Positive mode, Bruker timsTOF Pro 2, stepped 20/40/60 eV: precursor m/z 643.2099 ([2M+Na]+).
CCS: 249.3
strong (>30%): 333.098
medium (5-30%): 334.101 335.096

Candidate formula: C15H19ClN2O3
